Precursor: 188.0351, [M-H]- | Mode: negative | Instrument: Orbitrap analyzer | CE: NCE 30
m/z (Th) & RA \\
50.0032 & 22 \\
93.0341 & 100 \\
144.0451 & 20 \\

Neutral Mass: 189.0426
Precursor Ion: C10H6NO3-
Fragments: 144.0451 C9H6NO-, 93.0341 C6H5O-, 50.0032 C3N-
Neutral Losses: CO2 (carbon dioxide) to 144.0451
Formula: C10H7NO3
Groups: carboxylic acid, phenol, nitrile, benzene ring
Name: alpha-cyano-4-hydroxycinnamic acid
Smiles: N#CC(=Cc1ccc(O)cc1)C(=O)O
